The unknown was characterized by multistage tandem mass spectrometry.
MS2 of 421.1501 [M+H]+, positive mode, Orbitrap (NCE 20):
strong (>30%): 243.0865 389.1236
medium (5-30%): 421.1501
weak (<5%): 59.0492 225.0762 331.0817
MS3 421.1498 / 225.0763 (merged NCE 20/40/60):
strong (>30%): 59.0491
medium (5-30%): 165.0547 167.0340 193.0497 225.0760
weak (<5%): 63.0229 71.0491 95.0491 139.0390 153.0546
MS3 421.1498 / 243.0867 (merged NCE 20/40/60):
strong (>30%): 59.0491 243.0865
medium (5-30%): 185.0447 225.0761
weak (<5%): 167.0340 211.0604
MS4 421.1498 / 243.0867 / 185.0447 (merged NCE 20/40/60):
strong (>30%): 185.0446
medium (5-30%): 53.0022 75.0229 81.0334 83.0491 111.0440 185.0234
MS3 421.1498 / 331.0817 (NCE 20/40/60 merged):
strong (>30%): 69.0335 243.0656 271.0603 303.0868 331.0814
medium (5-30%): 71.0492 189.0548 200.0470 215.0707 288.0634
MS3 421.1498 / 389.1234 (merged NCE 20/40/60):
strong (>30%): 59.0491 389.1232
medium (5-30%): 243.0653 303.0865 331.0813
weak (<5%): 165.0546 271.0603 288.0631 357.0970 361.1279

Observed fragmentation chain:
C21H25O9+, minus C10H12O4 gives C11H13O5+
C21H25O9+, minus C4H10O2 gives C17H15O7+
C21H25O9+, minus CH4O gives C20H21O8+
formula: C21H24O9
class: Organooxygen compounds / Carbonyl compounds
smiles: COC(=O)c1cc(OC)cc(OC)c1C(=O)c1coc(CC(C)OC)c(OC)c1=O
